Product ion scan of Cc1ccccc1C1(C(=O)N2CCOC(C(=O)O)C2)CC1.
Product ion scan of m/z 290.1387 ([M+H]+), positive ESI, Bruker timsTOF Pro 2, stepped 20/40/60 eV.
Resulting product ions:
290.139 [7] = C16H20NO4+
262.143 [3] = C15H20NO3+
159.081 [18] = C11H11O+
131.086 [100] = C10H11+
129.071 [9] = C10H9+
116.063 [15] = C9H8+
115.055 [9] = C9H7+
91.055 [43] = C7H7+
